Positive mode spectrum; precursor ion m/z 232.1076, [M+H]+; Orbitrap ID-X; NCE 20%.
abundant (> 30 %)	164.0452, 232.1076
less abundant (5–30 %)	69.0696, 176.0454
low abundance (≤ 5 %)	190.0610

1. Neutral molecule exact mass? 231.1008
2. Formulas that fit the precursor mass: C9H17ClF3N (+0.7 ppm), C7H14ClN7 (+1.7 ppm), C12H13N3O2 (-2.0 ppm), C7H13F4N3O (+3.7 ppm)
3. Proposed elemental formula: C12H13N3O2
4. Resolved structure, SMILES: CC(C1CC1)n1ncc2cc(C(=O)O)cnc21
